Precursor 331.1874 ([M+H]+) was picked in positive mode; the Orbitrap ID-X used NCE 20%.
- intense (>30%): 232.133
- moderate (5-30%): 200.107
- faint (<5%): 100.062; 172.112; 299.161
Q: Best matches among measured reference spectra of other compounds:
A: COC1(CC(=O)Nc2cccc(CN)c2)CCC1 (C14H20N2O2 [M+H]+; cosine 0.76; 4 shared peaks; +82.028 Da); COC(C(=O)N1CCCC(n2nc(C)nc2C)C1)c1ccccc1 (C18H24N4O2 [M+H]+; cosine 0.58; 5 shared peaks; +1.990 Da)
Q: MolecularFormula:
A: C16H22N6O2
Q: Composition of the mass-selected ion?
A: C16H23N6O2+
Q: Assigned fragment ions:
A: 299.161 C15H19N6O+, 232.133 C14H18NO2+, 200.107 C13H14NO+, 172.112 C12H14N+
Q: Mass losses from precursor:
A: CH4O (methanol) to 299.161
Q: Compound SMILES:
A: COC(=O)N1CCCC(Nc2nnn(C)n2)c2cc(C)cc(C)c21
Q: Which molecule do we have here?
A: methyl 7,9-dimethyl-5-((2-methyl-2H-tetrazol-5-yl)amino)-2,3,4,5-tetrahydro-1H-benzo[b]azepine-1-carboxylate
